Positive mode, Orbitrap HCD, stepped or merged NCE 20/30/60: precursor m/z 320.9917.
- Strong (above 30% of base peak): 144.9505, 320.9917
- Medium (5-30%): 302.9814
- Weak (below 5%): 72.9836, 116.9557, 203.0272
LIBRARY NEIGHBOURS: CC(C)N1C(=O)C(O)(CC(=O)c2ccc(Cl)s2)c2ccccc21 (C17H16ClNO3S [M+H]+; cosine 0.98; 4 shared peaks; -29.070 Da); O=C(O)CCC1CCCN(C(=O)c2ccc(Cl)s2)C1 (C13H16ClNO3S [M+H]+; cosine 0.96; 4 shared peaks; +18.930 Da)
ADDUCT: [M+H]+
FORMULA: C14H9ClN2OS2
FRAGMENTS: 302.9814 C14H8ClN2S2+; 144.9505 C5H2ClOS+
RDBE: 11
SMILES: O=C(Nc1nc(-c2ccccc2)cs1)c1ccc(Cl)s1
